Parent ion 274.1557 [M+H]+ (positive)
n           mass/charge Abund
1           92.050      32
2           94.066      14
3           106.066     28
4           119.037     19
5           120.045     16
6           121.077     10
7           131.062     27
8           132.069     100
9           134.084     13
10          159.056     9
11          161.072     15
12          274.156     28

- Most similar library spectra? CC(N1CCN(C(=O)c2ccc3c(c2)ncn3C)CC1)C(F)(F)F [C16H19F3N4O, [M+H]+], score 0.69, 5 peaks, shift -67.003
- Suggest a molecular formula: C15H19N3O2
- What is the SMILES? n1cc2ccc(C(=O)N(C)CC(O)C3CC3)cn2c1C
- Instrument: Bruker timsTOF Pro 2
- Collision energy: 40 eV
- Collision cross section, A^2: 169.0
